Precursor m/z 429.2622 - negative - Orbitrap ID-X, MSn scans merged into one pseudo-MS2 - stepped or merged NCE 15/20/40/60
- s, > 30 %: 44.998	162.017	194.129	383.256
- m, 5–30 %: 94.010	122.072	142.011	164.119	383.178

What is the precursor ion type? [M+HCOO]-
Enter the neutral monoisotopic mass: 384.2638
Formula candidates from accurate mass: C21H32N6O (+0.6 ppm), C17H37FN2O6 (+1.1 ppm), C21H40N2S2 (+1.8 ppm), C16H32F4N6 (+4.0 ppm); 14 CHNOPSFCl formulas within 5 ppm
From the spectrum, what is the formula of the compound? C21H32N6O
Determine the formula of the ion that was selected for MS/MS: C22H33N6O3-
Which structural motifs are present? methoxy, piperidine, pyrimidine
Elucidated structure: CCc1cc(N2CCCC(Nc3cc(COC)nc(C(C)(C)C)n3)C2)ncn1
Which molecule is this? 2-tert-butyl-N-[1-(6-ethylpyrimidin-4-yl)piperidin-3-yl]-6-(methoxymethyl)pyrimidin-4-amine
